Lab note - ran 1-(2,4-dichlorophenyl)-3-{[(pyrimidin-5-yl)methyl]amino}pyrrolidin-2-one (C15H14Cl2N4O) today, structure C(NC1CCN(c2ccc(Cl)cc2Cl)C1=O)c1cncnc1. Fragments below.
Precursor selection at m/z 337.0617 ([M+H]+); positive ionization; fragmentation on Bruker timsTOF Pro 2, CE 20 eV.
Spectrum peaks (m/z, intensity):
68.0508:2[C4H6N+] 93.0456:2[C5H5N2+] 95.0610:100[C5H7N2+] 119.0610:4[C7H7N2+] 136.0879:35 173.9878:21[C7H6Cl2N+] 243.0095:70[C10H9Cl2N2O+] 319.0524:2[C15H13Cl2N4+] 337.0627:50[C15H15Cl2N4O+]
CCS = 175.6
